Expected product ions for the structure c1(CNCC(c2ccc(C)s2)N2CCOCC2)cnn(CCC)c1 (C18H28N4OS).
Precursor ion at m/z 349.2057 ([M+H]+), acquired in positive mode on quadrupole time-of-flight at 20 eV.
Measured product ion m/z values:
dominant (over 30%):
111.0267,123.0920,262.1374
intermediate (5 to 30%):
152.0546,152.1175
minor (up to 5%):
81.0463,264.1354
CCS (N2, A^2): 182.3
